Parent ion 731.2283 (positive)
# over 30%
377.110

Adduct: [2M+Na]+
Formula: C17H17F3N2O3
Instrument: Bruker timsTOF Pro 2
Collision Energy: 20/40/60 eV combined
Ccs: 265.9
